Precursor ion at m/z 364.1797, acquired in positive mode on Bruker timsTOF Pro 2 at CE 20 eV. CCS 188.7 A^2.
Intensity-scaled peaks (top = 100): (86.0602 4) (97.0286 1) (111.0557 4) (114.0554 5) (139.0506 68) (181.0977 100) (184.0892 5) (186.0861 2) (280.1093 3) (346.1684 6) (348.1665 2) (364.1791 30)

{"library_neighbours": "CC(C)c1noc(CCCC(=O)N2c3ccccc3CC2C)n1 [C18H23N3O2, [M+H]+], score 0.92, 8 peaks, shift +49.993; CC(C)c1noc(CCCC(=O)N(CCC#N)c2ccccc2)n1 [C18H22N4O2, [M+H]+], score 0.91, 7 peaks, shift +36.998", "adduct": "[M+H]+", "neutral_mass": "363.1714", "formula": "C19H26ClN3O2", "fragments": "346.1684 C19H25ClN3O+, 181.0977 C9H13N2O2+, 139.0506 C6H7N2O2+", "smiles": "CCc1ccc(Cl)c(CC)c1NC(=O)CCCc1nc(C(C)C)no1"}
